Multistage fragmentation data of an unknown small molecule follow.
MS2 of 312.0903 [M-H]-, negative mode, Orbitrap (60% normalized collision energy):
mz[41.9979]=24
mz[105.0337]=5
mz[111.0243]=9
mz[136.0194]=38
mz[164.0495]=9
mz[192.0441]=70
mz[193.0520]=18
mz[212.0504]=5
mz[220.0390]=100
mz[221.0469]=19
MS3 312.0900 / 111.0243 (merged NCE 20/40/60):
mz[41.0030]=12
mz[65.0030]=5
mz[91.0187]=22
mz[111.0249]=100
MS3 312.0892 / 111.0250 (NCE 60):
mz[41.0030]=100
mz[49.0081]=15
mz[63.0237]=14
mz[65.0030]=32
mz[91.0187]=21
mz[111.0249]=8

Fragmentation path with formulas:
C15H11FN5O2-, minus C9H7N5O gives C6H4FO-
{"formula": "C15H12FN5O2", "smiles": "COc1ccc(C(=O)Nc2cccc(-c3nn[nH]n3)c2)c(F)c1"}
